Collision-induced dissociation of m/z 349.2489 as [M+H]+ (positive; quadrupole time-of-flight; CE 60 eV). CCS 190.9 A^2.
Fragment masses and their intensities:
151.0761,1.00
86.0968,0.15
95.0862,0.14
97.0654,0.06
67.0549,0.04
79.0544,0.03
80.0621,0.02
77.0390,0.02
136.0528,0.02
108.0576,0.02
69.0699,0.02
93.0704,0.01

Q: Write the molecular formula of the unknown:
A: C20H32N2O3
Q: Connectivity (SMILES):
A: CCc1cc(C(=O)NCC2(N3CCCCC3)CCOCC2)oc1CC
